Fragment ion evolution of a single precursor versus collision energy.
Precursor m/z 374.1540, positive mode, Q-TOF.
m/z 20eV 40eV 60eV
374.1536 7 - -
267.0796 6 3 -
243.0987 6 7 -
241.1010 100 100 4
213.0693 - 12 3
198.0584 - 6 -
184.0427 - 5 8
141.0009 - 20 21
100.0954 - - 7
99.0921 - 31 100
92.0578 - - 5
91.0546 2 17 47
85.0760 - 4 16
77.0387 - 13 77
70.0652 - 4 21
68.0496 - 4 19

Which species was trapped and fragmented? [M+H]+
For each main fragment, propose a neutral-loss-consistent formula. 213.0693 C9H13N2O2S+; 141.0009 C6H5O2S+; 99.0921 C5H11N2+; 91.0546 C7H7+; 85.0760 C4H9N2+; 77.0387 C6H5+; 70.0652 C4H8N+; 68.0496 C4H6N+
Which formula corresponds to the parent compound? C19H23N3O3S
Tentative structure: O=C(NCc1ccccc1)N1CCCN(S(=O)(=O)c2ccccc2)CC1
